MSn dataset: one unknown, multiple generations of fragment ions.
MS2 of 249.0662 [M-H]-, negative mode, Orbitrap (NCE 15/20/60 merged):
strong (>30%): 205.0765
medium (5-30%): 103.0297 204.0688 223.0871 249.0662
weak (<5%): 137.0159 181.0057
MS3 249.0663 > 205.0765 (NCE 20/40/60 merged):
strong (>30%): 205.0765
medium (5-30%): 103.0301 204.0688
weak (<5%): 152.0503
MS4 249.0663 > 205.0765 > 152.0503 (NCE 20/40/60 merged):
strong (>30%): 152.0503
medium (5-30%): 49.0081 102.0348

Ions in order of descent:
C15H9N2O2- -(CO2)-> C14H9N2- -(C3H3N)-> C11H6N-
1. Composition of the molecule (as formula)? C15H10N2O2
2. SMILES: O=C(O)c1cc(-c2cccnc2)nc2ccccc12
